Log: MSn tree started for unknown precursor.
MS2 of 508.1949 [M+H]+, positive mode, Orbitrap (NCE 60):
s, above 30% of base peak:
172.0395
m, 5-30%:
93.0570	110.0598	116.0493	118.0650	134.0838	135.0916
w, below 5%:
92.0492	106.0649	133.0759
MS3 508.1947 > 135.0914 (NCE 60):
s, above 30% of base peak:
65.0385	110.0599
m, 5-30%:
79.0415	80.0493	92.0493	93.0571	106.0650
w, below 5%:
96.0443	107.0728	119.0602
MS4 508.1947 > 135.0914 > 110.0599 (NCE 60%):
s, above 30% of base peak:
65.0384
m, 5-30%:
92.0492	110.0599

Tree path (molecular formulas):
C27H25F3N5O2+ -(C19H14F3N3O2)-> C8H11N2+
Which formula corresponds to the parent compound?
C27H24F3N5O2
What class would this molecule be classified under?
Anilides
Can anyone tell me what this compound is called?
SPHINX31
Putative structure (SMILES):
O=C(Nc1cc(C(F)(F)F)ccc1N1CCN(Cc2ccccn2)CC1)c1ccc(-c2ccncc2)o1
